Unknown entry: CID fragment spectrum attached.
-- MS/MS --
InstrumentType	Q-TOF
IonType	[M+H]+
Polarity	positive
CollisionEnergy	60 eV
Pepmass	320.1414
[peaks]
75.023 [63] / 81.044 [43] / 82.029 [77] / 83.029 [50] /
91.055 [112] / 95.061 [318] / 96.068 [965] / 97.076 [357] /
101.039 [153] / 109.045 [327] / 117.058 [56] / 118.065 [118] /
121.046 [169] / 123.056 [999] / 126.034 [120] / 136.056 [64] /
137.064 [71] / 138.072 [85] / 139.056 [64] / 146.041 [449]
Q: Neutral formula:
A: C16H18FN3O3
Q: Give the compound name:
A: methyl 2-[(1,5-dimethyl-1H-pyrazol-4-yl)formamido]-3-(4-fluorophenyl)propanoate
Q: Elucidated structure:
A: COC(=O)C(Cc1ccc(F)cc1)NC(=O)c1cnn(C)c1C
